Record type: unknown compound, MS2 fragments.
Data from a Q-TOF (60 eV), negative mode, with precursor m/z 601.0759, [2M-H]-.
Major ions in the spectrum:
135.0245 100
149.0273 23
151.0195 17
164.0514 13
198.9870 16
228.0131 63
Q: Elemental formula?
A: C12H12FNO5S
Q: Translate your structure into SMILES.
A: CC(C(=O)O)N(C)S(=O)(=O)c1cc2cc(F)ccc2o1
